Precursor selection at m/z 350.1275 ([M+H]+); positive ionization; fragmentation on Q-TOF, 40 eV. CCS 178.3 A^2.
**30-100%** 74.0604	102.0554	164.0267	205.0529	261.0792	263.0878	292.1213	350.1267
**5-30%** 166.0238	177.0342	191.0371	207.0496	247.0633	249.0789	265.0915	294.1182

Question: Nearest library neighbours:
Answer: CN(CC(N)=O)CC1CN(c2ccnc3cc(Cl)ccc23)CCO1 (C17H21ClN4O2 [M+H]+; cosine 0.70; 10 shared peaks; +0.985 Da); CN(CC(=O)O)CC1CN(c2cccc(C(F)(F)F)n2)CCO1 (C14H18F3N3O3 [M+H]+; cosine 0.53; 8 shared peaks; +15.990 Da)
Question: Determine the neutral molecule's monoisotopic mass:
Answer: 349.1193
Question: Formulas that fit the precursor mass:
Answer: C15H25ClNO4P (-2.1 ppm), C17H20ClN3O3 (+2.6 ppm), C12H25F2NO4S2 (+2.6 ppm), C21H20NO2P (-8.4 ppm); 81 CHNOPSFCl formulas within 10 ppm
Question: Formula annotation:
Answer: C17H20ClN3O3
Question: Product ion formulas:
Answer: 292.1213 C15H19ClN3O+, 261.0792 C14H14ClN2O+, 249.0789 C13H14ClN2O+, 205.0529 C11H10ClN2+, 191.0371 C10H8ClN2+, 164.0267 C9H7ClN+, 102.0554 C4H8NO2+, 74.0604 C3H8NO+
Question: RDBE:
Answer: 9
Question: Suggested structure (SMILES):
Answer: CN(CC(=O)O)CC1CN(c2ccnc3c(Cl)cccc23)CCO1
Question: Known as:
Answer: 2-({[4-(8-chloroquinolin-4-yl)morpholin-2-yl]methyl}(methyl)amino)acetic acid
